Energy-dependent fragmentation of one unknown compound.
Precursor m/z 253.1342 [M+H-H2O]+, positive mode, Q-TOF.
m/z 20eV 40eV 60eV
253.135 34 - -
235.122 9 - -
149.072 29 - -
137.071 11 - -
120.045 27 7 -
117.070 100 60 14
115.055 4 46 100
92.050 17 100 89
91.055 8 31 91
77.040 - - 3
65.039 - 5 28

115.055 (C9H7+) becomes the base peak at high energy, while 117.070 (C9H9+) holds that role at low energy.
1. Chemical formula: C16H18N2O2
2. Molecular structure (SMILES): c1ccccc1CC(O)CNC(=O)c1cccc(C)n1
3. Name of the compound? N-(2-hydroxy-3-phenylpropyl)-6-methylpyridine-2-carboxamide
